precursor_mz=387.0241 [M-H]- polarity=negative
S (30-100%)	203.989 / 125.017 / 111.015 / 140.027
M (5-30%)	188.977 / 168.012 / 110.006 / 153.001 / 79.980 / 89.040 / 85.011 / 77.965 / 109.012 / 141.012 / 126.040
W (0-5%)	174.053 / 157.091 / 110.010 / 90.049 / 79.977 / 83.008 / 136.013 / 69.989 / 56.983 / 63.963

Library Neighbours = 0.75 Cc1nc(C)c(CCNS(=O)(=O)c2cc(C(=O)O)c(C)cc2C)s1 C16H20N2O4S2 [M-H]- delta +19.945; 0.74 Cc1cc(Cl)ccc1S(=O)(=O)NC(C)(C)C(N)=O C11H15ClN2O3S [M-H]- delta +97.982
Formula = C15H17ClN2O4S2
Smiles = Cc1nc(C)c(CCNS(=O)(=O)c2cc(C)c(Cl)c(C(=O)O)c2)s1
Instrument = Bruker timsTOF Pro 2
Collision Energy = 60 eV
Ccs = 183.7
